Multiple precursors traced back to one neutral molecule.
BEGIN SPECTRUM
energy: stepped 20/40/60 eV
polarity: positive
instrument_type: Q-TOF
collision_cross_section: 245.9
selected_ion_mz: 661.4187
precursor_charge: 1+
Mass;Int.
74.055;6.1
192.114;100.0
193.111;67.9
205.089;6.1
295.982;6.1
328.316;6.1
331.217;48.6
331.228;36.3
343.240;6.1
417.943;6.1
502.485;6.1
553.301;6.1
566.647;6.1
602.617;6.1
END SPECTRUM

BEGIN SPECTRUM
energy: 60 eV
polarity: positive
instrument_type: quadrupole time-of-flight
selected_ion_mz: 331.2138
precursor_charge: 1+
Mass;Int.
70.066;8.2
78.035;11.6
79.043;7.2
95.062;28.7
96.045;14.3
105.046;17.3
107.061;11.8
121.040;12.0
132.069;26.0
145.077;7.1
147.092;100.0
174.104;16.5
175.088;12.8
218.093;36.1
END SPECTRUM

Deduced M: 330.2057 from 661.4187 as [2M+H]+; 330.2065 from 331.2138 as [M+H]+.
1. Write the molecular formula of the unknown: C18H26N4O2
2. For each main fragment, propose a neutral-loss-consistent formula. from the [M+H]+ precursor, 218.093 C11H12N3O2+; 147.092 C9H11N2+; 132.069 C8H8N2+; 105.046 C6H5N2+; 95.062 C5H7N2+
3. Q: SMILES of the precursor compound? CC1CCCC(NC(=O)NC2CCCN(c3cccnc3)C2=O)C1
